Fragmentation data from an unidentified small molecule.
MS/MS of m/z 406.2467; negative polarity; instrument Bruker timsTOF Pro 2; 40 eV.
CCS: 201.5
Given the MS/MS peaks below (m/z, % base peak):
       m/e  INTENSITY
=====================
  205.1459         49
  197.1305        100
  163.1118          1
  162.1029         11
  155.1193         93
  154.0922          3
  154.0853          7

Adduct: [M+HCOO]-. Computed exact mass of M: 361.2478. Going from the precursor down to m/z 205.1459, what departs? C9H15NO4. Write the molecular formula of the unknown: C19H31N5O2. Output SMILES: CCC(C)C(NC(C)=O)C(=O)N1CCn2c(C3CCCC3)nnc2C1C.
